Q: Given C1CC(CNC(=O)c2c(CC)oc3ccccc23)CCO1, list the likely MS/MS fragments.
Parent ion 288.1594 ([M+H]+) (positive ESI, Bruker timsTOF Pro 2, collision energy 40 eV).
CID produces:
110.0238/3 115.0542/7(C9H7+) 117.0703/13(C9H9+) 127.0540/2(C10H7+) 130.0413/4(C9H6O+) 145.0645/6(C10H9O+) 158.0370/7(C10H6O2+) 173.0602/100(C11H9O2+)
CCS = 169.4
